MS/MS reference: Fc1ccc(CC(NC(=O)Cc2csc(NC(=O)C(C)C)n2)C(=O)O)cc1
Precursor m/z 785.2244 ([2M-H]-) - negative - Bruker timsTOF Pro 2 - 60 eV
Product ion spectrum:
peaks = [(113.018,6,"C4H5N2S-"),(182.062,100,"C9H9FNO2-"),(183.061,30),(374.098,6,"C18H17FN3O3S-")]
